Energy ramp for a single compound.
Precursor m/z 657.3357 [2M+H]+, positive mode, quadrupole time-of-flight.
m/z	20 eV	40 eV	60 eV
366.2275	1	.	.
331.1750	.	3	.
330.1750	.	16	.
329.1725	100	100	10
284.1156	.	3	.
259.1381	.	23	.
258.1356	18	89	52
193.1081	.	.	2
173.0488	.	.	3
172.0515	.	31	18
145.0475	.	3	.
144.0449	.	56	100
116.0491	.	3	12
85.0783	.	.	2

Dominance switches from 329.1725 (C16H21N6O2+) to 144.0449 (C9H6NO+) across the collision energy range.
1. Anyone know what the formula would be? C16H20N6O2
2. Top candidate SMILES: CCNC(=O)N1CCN(C(=O)c2ccc(-n3ccnn3)cc2)CC1
